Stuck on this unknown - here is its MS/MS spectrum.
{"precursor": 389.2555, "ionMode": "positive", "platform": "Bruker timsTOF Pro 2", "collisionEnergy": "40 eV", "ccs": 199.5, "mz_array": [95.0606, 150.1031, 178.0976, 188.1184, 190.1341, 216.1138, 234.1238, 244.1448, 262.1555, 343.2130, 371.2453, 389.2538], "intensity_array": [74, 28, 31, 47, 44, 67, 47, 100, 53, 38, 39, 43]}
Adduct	[M+H]+
Neutral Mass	388.2474
Precursor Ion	C21H33N4O3+
Fragments	262.1555 C14H20N3O2+, 244.1448 C14H18N3O+, 216.1138 C12H14N3O+, 188.1184 C11H14N3+, 95.0606 C5H7N2+
Formula	C21H32N4O3
Rdbe	8
Groups	amide; alcohol; tertiary amine; morpholine; pyrrolidine; pyrazole
Smiles	C1(O)(CN2CC(C(=O)N3CCOCC34CCC4)C(c3cnn(C)c3)C2)CCC1
